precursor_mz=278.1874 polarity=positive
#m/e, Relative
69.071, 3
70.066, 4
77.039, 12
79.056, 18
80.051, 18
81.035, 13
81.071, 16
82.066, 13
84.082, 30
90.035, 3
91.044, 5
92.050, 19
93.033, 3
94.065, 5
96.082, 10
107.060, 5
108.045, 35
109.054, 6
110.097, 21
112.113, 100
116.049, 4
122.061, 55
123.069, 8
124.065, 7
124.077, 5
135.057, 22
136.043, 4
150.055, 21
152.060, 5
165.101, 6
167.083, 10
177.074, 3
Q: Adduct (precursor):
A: [M+H]+
Q: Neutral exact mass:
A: 277.1790
Q: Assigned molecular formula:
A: C15H23N3O2
Q: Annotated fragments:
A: 122.061 C7H8NO+; 112.113 C7H14N+; 108.045 C6H6NO+
Q: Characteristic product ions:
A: 84.082 = tetrahydropyridinium (piperidine type)
Q: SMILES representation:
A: COc1cc(C(=O)NC2CCN(C)C(C)C2)cc(C)n1
Q: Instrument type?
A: Bruker timsTOF Pro 2
Q: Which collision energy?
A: 60 eV
